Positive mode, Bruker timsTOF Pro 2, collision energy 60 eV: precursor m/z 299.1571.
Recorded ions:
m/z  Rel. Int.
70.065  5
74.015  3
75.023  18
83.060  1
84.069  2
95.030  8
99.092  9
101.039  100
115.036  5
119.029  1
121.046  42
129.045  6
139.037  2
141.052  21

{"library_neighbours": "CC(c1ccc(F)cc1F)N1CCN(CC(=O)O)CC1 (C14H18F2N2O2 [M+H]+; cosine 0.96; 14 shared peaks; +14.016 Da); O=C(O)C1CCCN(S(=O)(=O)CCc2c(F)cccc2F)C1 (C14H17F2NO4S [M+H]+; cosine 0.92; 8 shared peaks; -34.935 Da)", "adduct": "[M+H]+", "formula": "C15H20F2N2O2", "smiles": "CC(c1ccc(F)cc1F)N1CCN(CCC(=O)O)CC1"}
